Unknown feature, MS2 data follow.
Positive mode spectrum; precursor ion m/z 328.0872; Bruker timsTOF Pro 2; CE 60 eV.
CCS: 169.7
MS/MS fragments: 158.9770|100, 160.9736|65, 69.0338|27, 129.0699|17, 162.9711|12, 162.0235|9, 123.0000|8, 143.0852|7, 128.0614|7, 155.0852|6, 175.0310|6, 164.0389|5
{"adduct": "[M+H]+", "formula": "C16H19Cl2NO2", "smiles": "O=C(NCC1(c2ccc(Cl)cc2Cl)CCOCC1)C1CC1", "name": "N-{[4-(2,4-dichlorophenyl)oxan-4-yl]methyl}cyclopropanecarboxamide"}
